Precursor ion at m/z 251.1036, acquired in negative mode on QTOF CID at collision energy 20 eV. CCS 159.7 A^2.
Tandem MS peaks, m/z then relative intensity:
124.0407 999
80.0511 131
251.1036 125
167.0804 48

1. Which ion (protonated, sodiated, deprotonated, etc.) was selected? [M-H]-
2. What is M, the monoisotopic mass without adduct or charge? 252.1110
3. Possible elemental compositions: C12H16N2O4 (-0.5 ppm), C12H22ClFS (-2.4 ppm), C9H17FN2O5 (-5.1 ppm), C11H21ClO4 (-7.8 ppm), C10H15F3N2O2 (+9.2 ppm); 14 CHNOPSFCl formulas within 10 ppm
4. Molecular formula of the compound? C12H16N2O4
5. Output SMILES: Cn1cccc1C(=O)N1CCOC(CC(=O)O)C1
6. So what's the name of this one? 2-[4-(1-methyl-1H-pyrrole-2-carbonyl)morpholin-2-yl]acetic acid
